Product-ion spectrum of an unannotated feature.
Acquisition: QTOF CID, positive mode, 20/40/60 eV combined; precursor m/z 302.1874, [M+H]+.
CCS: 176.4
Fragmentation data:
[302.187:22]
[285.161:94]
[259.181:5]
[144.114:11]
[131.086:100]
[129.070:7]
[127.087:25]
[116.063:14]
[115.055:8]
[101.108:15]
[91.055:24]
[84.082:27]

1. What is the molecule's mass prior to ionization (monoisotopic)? 301.1790
2. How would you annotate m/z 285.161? C17H21N2O2+
3. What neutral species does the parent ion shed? H3N (ammonia) to 285.161
4. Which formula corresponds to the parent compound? C17H23N3O2
5. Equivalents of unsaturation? 8
6. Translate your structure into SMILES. C1Cc2ccc(CC(=O)N3CCC(NC(N)=O)CC3)cc2C1
7. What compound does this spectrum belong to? {1-[2-(2,3-dihydro-1H-inden-5-yl)acetyl]piperidin-4-yl}urea
